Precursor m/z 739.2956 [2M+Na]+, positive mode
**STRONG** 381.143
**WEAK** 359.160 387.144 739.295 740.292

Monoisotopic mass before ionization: 358.1529
Empirical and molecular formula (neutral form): C19H22N2O5
Which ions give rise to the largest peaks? 381.143 C19H22N2NaO5+
MS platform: Bruker timsTOF Pro 2
Collision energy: 20 eV
CCS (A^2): 264.6
